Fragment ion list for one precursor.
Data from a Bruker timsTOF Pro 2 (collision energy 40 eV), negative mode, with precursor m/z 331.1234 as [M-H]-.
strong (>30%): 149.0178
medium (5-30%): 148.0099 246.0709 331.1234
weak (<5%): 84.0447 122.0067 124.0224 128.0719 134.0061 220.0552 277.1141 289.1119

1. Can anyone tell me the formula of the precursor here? C16H19N4O2S-
2. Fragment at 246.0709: C12H12N3OS-
3. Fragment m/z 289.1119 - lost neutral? C2H2O
4. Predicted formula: C16H20N4O2S
5. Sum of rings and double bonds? 9
6. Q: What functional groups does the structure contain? amide, lactam, tertiary amine, benzene ring, thiazole
7. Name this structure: N-(1,3-benzothiazol-2-yl)-2-(4-methyl-5-oxo-1,4-diazepan-1-yl)propanamide
8. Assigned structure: CC(C(=O)Nc1nc2ccccc2s1)N1CCC(=O)N(C)CC1
